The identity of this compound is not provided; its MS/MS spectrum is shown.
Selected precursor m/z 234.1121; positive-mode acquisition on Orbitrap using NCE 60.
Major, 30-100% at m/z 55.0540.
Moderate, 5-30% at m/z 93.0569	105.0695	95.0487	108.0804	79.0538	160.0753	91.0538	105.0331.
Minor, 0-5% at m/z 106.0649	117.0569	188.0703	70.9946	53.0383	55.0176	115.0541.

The [M+H]+ assignment implies a neutral mass of 234.1121 - 1.0073 = 233.1048 Da.
We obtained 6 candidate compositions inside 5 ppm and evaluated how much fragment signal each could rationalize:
C11H17F2NS -0.7 ppm, 79%
C13H15NO3 -1.6 ppm, 98%
C8H16ClN5O +2.1 ppm, 78%
C7H16N5O2P +2.8 ppm, 94%
Note: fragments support C13H15NO3 best. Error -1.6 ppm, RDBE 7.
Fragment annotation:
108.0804 C7H10N+, loss of C6H6O3
95.0487 C6H7O+, loss of C7H9NO2
93.0569 C6H7N+, loss of C7H9O3
79.0538 C6H7+, loss of C7H9NO3
55.0540 C4H7+, loss of C9H9NO3
Everything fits 3-[(cyclobutylcarbonyl)amino]-4-methylbenzoic acid, C13H15NO3, SMILES Cc1ccc(C(=O)O)cc1NC(=O)C1CCC1.
